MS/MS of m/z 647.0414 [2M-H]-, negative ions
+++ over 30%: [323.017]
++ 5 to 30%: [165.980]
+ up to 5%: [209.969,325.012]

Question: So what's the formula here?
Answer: C13H12N2O4S2
Question: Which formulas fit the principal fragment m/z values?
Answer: 165.980 C7H4NS2-
Question: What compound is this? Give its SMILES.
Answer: O=C(O)C1COCCN1C(=O)c1cnc(-c2cccs2)s1
Question: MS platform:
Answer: Bruker timsTOF Pro 2
Question: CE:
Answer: 20 eV
Question: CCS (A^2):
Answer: 231.7
